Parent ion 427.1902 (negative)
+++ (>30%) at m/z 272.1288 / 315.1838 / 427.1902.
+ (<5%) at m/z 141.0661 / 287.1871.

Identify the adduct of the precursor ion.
[M-H]-
What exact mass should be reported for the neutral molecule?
428.1979
Which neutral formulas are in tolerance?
C22H37O2PS2 (+0.5 ppm), C23H29ClN4O2 (-1.0 ppm), C14H30F2N8OS2 (+5.3 ppm); 131 CHNOPSFCl formulas within 10 ppm
Deduce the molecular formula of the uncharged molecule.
C23H29ClN4O2
Which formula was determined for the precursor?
C23H28ClN4O2-
Major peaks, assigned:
272.1288 C14H16N4O2-
Please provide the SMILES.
CC(C)C(NC(=O)c1ccccc1Cl)C(=O)NCC1CCN(c2ccncc2)CC1
Instrument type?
Bruker timsTOF Pro 2
CE:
20/40/60 eV combined
Collision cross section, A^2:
207.1
